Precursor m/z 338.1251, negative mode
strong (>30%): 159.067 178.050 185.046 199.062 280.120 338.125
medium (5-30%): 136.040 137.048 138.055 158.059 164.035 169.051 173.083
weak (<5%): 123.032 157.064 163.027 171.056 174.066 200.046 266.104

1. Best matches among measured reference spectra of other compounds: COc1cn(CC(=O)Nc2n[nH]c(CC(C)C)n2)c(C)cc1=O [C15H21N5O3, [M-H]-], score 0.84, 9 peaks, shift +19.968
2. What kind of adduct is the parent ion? [M-H]-
3. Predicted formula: C17H17N5O3
4. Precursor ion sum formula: C17H16N5O3-
5. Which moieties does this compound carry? amide; methoxy; benzene ring; pyridine
6. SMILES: COc1cn(CC(=O)Nc2cccc(-c3ncn[nH]3)c2)c(C)cc1=O
7. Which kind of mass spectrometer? Orbitrap ID-X
8. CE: 30% (normalized)
